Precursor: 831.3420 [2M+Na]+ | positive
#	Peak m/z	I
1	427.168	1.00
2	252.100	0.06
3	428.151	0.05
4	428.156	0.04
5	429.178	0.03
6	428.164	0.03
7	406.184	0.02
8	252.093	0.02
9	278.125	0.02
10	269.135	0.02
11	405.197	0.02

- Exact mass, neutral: 404.1770
- Formula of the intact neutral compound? C21H28N2O4S
- Instrument: Bruker timsTOF Pro 2
- Which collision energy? 20/40/60 eV combined
- Collision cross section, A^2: 283.1
